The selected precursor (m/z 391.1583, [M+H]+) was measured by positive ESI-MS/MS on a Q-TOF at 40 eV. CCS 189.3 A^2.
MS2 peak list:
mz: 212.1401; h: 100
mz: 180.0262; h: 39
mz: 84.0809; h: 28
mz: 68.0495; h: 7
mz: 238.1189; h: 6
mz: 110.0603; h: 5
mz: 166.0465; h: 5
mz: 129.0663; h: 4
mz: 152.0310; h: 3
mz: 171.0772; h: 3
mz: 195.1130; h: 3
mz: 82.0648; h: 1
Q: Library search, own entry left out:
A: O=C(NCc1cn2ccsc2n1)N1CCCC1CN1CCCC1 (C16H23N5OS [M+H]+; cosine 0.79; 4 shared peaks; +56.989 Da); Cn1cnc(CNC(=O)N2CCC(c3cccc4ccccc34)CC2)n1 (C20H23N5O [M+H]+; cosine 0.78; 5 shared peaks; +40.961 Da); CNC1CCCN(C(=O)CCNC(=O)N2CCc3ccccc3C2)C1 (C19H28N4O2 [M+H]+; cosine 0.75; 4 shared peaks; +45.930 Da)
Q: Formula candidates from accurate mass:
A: C19H20F2N4O3 (+1.7 ppm), C23H28Cl2O (-1.8 ppm), C19H23ClF4N2 (+6.2 ppm), C17H30Cl2F2O3 (-7.6 ppm), C17H28ClN2O4P (+9.0 ppm); 124 CHNOPSFCl formulas within 10 ppm
Q: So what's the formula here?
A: C19H20F2N4O3
Q: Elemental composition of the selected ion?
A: C19H21F2N4O3+
Q: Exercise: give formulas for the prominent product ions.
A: 238.1189 C11H16N3O3+; 180.0262 C9H4F2NO+; 152.0310 C8H4F2N+; 129.0663 C5H9N2O2+; 110.0603 C6H8NO+; 84.0809 C5H10N+; 68.0495 C4H6N+
Q: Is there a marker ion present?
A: 84.0809 = tetrahydropyridinium (piperidine type)
Q: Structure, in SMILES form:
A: O=C(c1cc2c(F)c(F)ccc2[nH]1)N1CCC(N2C(=O)OC3CNCC32)CC1
